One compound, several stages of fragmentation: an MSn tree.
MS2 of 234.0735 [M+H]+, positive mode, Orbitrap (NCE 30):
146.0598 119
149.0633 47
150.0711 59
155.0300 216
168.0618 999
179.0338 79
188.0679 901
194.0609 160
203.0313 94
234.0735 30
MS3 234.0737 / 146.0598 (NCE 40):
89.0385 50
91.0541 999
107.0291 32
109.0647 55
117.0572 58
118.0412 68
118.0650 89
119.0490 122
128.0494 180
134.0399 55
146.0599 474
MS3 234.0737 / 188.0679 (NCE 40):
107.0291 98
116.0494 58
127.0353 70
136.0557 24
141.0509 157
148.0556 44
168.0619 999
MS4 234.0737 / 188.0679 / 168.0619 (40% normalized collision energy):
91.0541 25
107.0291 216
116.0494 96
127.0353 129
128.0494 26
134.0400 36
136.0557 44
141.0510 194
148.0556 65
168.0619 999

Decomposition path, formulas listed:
C10H11F3NO2+, minus CH3F3O gives C9H8NO+
C10H11F3NO2+, minus CH2O2 gives C9H9F3N+, minus FH gives C9H8F2N+
Which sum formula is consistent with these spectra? C10H10F3NO2
Deduced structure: CNC(C(=O)O)c1ccccc1C(F)(F)F
Which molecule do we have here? 2-(methylamino)-2-[2-(trifluoromethyl)phenyl]acetic acid
